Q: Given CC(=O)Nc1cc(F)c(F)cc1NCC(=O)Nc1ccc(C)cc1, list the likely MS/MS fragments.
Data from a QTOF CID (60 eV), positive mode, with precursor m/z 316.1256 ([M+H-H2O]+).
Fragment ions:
m/z | интенсивность | отнесение
:-: | :-: | :-:
91.054 | 100 | C7H7+
128.031 | 98 | C6H4F2N+
169.057 | 94 | C8H7F2N2+
120.081 | 83 | C8H10N+
77.039 | 47 | C6H5+
93.070 | 34 | C7H9+
167.042 | 31 | C8H5F2N2+
101.020 | 29 | 
104.050 | 26 | C7H6N+
181.058 | 25 | C9H7F2N2+
105.057 | 19 | C7H7N+
103.055 | 16 | 
133.052 | 11 | C8H7NO+
79.054 | 11 | C6H7+
105.070 | 10 | 
140.031 | 10 | C7H4F2N+
